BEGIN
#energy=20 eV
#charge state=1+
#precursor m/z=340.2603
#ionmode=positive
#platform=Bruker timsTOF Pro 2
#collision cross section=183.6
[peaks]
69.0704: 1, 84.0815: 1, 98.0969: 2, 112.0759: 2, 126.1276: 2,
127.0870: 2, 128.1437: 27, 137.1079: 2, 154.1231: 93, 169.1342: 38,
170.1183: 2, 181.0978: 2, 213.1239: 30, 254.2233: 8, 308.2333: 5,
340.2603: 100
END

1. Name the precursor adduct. [M+H]+
2. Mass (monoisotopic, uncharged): 339.2522
3. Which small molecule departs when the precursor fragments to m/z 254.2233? C4H6O2
4. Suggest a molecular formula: C18H33N3O3
5. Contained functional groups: amide, methoxy, urea, piperidine
6. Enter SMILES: COCCC(=O)N1CCC(NC(=O)N2CCC(C)CC(C)C2)CC1
7. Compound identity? N-[1-(3-methoxypropanoyl)piperidin-4-yl]-3,5-dimethylazepane-1-carboxamide
